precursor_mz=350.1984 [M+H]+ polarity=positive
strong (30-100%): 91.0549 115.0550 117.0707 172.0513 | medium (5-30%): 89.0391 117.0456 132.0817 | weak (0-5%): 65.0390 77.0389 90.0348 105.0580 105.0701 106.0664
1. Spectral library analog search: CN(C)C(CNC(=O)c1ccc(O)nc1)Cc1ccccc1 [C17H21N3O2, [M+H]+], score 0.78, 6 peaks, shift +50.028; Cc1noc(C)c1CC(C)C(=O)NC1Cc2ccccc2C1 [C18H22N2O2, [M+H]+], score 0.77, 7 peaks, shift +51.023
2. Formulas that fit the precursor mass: C9H26ClF2N9O (-1.6 ppm), C20H23N5O (+2.5 ppm), C11H26F3N5O4 (-7.3 ppm); 27 CHNOPSFCl formulas within 10 ppm
3. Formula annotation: C20H23N5O
4. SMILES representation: CN(C)CCc1ccc(CNC(=O)c2cnn(-c3ccccc3)n2)cc1
5. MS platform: Bruker timsTOF Pro 2
6. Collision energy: 60 eV
7. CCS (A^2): 188.4
